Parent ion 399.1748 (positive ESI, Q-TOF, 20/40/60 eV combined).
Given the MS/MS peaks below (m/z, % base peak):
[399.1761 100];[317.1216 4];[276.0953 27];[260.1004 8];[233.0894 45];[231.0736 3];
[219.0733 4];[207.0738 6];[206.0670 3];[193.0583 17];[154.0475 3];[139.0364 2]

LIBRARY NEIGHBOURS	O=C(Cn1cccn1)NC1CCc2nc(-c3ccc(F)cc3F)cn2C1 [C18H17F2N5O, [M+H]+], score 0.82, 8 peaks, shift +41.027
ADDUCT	[M+H]+
NEUTRAL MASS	398.1667
CANDIDATE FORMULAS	C20H20F2N6O (+2.2 ppm), C16H28F2N2O5S (-3.0 ppm), C18H22N8OS (+9.5 ppm), C16H28F6O2S (-9.8 ppm); 119 CHNOPSFCl formulas within 10 ppm
FORMULA	C20H20F2N6O
FRAGMENTS	276.0953 C14H12F2N3O+; 260.1004 C14H12F2N3+; 233.0894 C13H11F2N2+; 231.0736 C13H9F2N2+; 219.0733 C12H9F2N2+; 207.0738 C11H9F2N2+; 206.0670 C11H8F2N2+; 193.0583 C10H7F2N2+
GROUPS	amide, benzene ring, imidazole, aryl fluoride
SMILES	Fc1cc(F)ccc1-c1cn2c(n1)CCC(NC(=O)c1cn(C3CCC3)nn1)C2
